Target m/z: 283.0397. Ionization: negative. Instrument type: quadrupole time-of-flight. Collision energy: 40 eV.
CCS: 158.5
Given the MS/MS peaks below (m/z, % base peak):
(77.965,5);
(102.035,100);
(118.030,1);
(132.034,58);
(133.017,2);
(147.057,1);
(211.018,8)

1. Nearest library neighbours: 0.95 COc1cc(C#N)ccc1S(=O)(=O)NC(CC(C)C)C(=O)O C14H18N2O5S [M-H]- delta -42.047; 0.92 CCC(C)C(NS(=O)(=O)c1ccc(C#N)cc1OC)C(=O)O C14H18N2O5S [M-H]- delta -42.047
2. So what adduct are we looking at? [M-H]-
3. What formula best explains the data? C11H12N2O5S
4. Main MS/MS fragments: 211.018 C8H7N2O3S-, 102.035 C7H4N-, 77.965 NO2S-
5. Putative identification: (2S)-2-(4-cyano-2-methoxybenzenesulfonamido)propanoic acid
6. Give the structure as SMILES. COc1cc(C#N)ccc1S(=O)(=O)NC(C)C(=O)O
